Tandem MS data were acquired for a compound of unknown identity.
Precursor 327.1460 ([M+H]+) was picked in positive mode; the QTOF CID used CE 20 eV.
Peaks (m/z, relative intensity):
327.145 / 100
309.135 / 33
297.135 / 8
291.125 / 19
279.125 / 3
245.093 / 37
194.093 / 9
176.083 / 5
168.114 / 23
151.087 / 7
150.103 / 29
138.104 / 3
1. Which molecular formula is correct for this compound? C17H18N4O3
2. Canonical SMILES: c1cccc2onc(CC(=O)NC3CCOC3c3ccnn3C)c12
